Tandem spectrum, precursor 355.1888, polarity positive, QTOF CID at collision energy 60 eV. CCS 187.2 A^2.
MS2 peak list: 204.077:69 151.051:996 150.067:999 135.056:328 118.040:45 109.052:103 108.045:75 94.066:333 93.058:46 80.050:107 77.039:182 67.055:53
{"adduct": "[M+H]+", "formula": "C18H22N6O2", "rdbe": "11", "smiles": "CC(C)Cn1nnc2c1CC(c1nc(-c3ccn(C)c(=O)c3)no1)CC2"}
